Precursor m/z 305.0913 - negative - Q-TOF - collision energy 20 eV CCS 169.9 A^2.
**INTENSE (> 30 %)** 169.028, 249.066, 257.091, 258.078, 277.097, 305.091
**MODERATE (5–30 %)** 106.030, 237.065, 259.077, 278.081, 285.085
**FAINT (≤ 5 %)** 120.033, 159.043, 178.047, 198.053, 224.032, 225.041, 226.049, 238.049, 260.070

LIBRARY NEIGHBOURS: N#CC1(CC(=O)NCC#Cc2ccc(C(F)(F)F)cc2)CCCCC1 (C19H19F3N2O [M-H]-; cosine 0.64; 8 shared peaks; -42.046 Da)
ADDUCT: [M-H]-
FORMULA: C16H13F3N2O
FRAGMENTS: 277.097 C15H12F3N2-; 249.066 C13H8F3N2-; 169.028 C9H4F3-
NEUTRAL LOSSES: CO (carbon monoxide) to 277.097
SMILES: N#CC1(CC(=O)NCC#Cc2ccc(C(F)(F)F)cc2)CC1
